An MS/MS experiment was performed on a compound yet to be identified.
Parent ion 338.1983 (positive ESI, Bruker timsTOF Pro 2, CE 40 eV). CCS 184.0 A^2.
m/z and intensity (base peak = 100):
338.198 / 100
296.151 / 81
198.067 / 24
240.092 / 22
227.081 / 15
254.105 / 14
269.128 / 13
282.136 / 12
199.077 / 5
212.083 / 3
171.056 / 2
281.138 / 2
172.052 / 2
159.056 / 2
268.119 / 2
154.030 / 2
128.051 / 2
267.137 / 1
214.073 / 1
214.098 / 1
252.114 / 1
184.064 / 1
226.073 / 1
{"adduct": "[M+H]+", "neutral_mass": "337.1903", "precursor_ion": "C19H24N5O+", "formula": "C19H23N5O", "smiles": "CCCn1nc(-c2nnc3n2CC(C)(C)CC3)c2ccccc2c1=O"}
